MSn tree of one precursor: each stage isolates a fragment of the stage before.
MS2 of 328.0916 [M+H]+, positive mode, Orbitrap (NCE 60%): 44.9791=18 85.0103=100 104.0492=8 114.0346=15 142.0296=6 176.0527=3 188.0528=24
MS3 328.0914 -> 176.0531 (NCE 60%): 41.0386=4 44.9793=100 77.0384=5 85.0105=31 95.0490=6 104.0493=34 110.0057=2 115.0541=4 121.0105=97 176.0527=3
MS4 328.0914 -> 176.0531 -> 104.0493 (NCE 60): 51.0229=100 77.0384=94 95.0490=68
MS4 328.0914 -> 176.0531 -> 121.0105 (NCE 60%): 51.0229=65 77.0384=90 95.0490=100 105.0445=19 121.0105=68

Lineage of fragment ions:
C17H15FN3OS+ -(C7H5FN2O)-> C10H10NS+ -(C3H5N)-> C7H5S+
FORMULA: C17H14FN3OS
SMILES: O=C(NCCc1csc(-c2ccccc2)n1)c1ccc(F)cn1
